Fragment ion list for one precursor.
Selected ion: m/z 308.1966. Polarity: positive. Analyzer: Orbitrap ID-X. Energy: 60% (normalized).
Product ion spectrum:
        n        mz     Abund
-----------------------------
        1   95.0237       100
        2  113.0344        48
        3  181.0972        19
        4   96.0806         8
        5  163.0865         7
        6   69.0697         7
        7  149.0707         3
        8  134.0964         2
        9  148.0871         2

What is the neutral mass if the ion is [M+H]+? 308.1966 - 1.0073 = 307.1893 Da.
For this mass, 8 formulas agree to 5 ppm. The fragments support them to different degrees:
C14H27F2N3S -0.2 ppm, 8%
C16H25N3O3 -0.9 ppm, 100%
C11H26ClN7O +1.9 ppm, 17%
C10H26N7O2P +2.5 ppm, 32%
C9H22FN9O2 +4.1 ppm, 32%
The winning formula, C16H25N3O3, shows a -0.9 ppm deviation and RDBE 6.
Can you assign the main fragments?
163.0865 C9H11N2O+, loss of C7H15NO2
96.0806 C6H10N+, loss of C10H16N2O3
95.0237 C4H3N2O+, loss of C12H23NO2
69.0697 C5H9+, loss of C11H17N3O3
Substructure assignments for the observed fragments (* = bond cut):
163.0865 *C(=O)c1ccn(C2CCCC2)n1
95.0237 *C(=O)c1ccn(*)n1
69.0697 *C1CCCC1
Name: 1-(1-cyclopentyl-1H-pyrazole-3-carbonyl)-4-(methoxymethyl)piperidin-4-ol; Formula: C16H25N3O3; SMILES: COCC1(O)CCN(C(=O)c2ccn(C3CCCC3)n2)CC1
